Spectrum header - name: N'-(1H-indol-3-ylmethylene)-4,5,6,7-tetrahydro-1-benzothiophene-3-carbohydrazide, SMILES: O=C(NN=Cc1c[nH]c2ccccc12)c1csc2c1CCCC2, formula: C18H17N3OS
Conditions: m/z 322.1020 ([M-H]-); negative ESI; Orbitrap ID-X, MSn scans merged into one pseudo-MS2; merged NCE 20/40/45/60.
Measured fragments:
strong (>30%): 141.0457 143.0614 322.1020
medium (5-30%): 41.9982 65.0144 116.0506
weak (<5%): 64.0066
